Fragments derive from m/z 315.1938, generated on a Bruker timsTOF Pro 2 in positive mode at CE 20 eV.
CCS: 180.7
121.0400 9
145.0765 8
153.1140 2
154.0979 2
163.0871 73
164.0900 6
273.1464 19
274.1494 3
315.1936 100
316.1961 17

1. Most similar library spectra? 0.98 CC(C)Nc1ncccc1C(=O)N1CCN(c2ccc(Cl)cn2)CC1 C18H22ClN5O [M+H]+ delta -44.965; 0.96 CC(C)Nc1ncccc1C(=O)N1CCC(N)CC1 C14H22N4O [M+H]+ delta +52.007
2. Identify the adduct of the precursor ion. [M+H]+
3. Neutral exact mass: 314.1855
4. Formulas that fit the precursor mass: C13H23FN6O2 (-0.4 ppm), C16H22N6O (+3.2 ppm), C10H24F2N6O3 (-4.0 ppm), C16H30N2S2 (+4.7 ppm), C11H22F4N6 (+7.4 ppm); 22 CHNOPSFCl formulas within 10 ppm
5. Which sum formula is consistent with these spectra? C16H22N6O
6. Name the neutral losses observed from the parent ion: C3H6 (propene) to 273.1464
7. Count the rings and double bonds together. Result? 9
8. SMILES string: Cc1nc(C)n(C2CN(C(=O)c3cccnc3NC(C)C)C2)n1
